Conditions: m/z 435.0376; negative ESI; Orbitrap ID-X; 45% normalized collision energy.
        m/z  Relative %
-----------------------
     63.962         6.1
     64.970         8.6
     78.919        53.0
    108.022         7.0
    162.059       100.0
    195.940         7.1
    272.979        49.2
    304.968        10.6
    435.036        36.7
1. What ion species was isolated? [M-H]-
2. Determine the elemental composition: C19H21BrN2O3S
3. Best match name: AK-7
4. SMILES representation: O=C(Nc1cccc(Br)c1)c1cccc(S(=O)(=O)N2CCCCCC2)c1
